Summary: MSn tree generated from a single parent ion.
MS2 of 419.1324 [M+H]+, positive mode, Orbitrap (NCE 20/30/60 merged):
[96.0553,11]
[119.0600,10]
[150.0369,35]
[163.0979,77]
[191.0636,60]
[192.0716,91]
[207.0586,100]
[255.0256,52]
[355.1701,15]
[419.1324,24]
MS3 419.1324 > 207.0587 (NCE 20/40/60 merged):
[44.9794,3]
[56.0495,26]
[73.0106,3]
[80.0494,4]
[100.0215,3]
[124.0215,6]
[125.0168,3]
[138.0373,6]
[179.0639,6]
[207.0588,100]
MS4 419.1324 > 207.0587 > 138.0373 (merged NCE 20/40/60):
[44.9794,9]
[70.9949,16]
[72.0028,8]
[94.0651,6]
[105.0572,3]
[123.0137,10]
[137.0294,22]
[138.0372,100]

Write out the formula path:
C18H23N6O2S2+ -(C8H12N4OS)-> C10H11N2OS+
- Assigned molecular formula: C18H22N6O2S2
- Chemical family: Diazinanes / Piperazines
- Annotation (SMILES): Cc1csc(-c2cc(S(=O)(=O)N3CCN(c4ncccn4)CC3)c(C)n2C)n1
- So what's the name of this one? 2-(4-{[1,2-dimethyl-5-(4-methyl-1,3-thiazol-2-yl)-1H-pyrrol-3-yl]sulfonyl}piperazin-1-yl)pyrimidine
